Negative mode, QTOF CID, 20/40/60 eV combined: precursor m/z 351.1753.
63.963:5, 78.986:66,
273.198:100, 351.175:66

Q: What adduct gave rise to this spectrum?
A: [M-H]-
Q: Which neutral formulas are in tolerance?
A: C18H28N2O3S (+1.5 ppm), C10H24N8O6 (+2.0 ppm), C13H29ClN6OS (+3.9 ppm), C14H27F2N4O2P (-4.0 ppm); 45 CHNOPSFCl formulas within 10 ppm
Q: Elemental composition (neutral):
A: C18H28N2O3S
Q: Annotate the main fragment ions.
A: 273.198 C17H25N2O-, 78.986 CH3O2S-, 63.963 O2S-
Q: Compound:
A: N-[2-(4-ethylphenyl)-2-methylpropyl]-1-methanesulfonylpyrrolidine-2-carboxamide
Q: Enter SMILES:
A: CCc1ccc(C(C)(C)CNC(=O)C2CCCN2S(C)(=O)=O)cc1
